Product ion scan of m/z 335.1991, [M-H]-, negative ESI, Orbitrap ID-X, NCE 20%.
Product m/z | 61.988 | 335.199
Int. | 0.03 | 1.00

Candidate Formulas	C19H24N6 (+0.4 ppm), C16H33O5P (-0.5 ppm), C11H25F5N6 (+0.9 ppm), C17H33ClO4 (-1.1 ppm), C16H25FN6O (-3.0 ppm); 12 CHNOPSFCl formulas within 5 ppm
Formula	C19H24N6
